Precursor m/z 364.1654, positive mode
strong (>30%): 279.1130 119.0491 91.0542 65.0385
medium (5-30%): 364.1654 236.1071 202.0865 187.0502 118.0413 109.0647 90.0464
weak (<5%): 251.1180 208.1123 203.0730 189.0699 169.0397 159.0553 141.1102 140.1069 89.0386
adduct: [M+H]+
formula: C21H21N3O3
fragments: 279.1130 C17H15N2O2+; 119.0491 C8H7O+; 91.0542 C7H7+
smiles: O=C(Nc1ccc2c(c1)C(=O)NCC2)c1ccc(CN2CCCC2=O)cc1
instrument: Orbitrap ID-X, MSn scans merged into one pseudo-MS2
collision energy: NCE 20/30/40/60 merged
